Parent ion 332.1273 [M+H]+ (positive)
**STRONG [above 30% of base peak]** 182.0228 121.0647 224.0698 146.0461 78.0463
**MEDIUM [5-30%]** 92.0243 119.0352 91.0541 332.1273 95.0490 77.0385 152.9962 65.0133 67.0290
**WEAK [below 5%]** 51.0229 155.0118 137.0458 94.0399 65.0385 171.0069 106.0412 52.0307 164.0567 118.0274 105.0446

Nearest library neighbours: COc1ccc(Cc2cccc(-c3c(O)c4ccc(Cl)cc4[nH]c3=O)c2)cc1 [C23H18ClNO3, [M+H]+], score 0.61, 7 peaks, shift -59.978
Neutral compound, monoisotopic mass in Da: 331.1200
Formulas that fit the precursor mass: C16H18ClN5O (+0.1 ppm), C13H21N3O5S (-0.5 ppm), C13H27ClFNOS2 (-1.9 ppm), C8H22ClN7O3S (+2.1 ppm), C12H19FN5O3P (-2.8 ppm); 31 CHNOPSFCl formulas within 5 ppm
Determine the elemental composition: C16H18ClN5O
Label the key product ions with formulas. 224.0698 C9H11ClN5+, 182.0228 C6H5ClN5+, 146.0461 C6H4N5+, 121.0647 C8H9O+, 119.0352 C5H3N4+, 95.0490 C6H7O+, 91.0541 C7H7+, 78.0463 C6H6+
Which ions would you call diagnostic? 121.0647 = methoxybenzyl, 91.0541 = benzyl/tropylium, 77.0385 = phenyl
Unsaturation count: 10
Write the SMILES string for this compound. COc1ccc(CNc2nc(Cl)nc3c2ncn3C(C)C)cc1
Instrument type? Orbitrap ID-X, MSn scans merged into one pseudo-MS2
Which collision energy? merged NCE 20/30/40/60
